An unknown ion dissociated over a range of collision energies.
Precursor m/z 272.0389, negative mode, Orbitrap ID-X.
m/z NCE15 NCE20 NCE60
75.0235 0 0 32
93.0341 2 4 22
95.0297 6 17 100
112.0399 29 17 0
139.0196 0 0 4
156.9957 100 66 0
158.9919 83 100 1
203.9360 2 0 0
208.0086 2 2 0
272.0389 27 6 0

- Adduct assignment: [M-H]-
- Provide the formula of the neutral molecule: C11H12FNO4S
- Annotation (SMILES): O=C(O)C1CCCN1S(=O)(=O)c1ccccc1F
